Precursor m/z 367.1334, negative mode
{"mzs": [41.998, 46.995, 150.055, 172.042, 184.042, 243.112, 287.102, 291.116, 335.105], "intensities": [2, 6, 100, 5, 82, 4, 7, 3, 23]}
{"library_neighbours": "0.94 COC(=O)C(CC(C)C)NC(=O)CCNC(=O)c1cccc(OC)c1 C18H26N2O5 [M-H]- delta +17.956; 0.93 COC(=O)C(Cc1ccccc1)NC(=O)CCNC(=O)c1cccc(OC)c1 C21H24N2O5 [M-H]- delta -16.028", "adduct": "[M-H]-", "formula": "C17H24N2O5S", "fragments": "46.995 CH3S-", "smiles": "COC(=O)C(CCSC)NC(=O)CCNC(=O)c1cccc(OC)c1", "name": "methyl N-((3-methoxyphenyl)carbonyl)-beta-alanylmethioninate", "instrument": "Orbitrap ID-X", "collision_energy": "NCE 20%"}
